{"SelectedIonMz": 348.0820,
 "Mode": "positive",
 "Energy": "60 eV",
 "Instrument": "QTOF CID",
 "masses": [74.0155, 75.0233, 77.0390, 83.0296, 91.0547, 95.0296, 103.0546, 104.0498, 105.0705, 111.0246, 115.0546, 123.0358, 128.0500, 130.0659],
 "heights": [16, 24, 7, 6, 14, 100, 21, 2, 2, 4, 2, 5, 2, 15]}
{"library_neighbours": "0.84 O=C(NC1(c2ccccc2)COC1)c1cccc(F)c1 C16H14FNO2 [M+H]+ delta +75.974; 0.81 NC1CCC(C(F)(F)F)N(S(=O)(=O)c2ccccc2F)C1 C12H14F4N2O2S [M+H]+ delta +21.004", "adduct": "[M+H]+", "neutral_mass": "347.0740", "formula": "C16H14FN3O3S", "fragments": "103.0546 C8H7+; 95.0296 C6H4F+; 91.0547 C7H7+; 77.0390 C6H5+; 75.0233 C6H3+", "diagnostic_ions": "91.0547 = benzyl/tropylium, 77.0390 = phenyl", "groups": "sulfonamide, benzene ring, aryl fluoride", "smiles": "N(c1nnc(CCc2ccccc2)o1)S(=O)(=O)c1ccccc1F"}
